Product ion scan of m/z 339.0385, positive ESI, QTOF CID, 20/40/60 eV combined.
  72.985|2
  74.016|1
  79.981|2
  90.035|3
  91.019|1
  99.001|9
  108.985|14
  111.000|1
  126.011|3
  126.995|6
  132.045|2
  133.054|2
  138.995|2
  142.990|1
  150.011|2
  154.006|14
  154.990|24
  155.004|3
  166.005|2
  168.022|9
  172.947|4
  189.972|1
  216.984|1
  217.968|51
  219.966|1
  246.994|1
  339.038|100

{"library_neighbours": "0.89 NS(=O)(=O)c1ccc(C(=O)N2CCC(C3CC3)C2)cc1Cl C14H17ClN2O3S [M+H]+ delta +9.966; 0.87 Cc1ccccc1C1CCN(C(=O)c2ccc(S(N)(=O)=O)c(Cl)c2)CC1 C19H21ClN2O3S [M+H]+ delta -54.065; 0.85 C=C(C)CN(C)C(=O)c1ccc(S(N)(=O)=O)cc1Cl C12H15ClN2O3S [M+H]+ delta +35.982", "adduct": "[M+H]+", "formula": "C12H13ClF2N2O3S", "fragments": "217.968 C7H5ClNO3S+; 154.006 C7H5ClNO+", "smiles": "C1(CC(F)F)CN(C(=O)c2ccc(S(N)(=O)=O)c(Cl)c2)C1"}
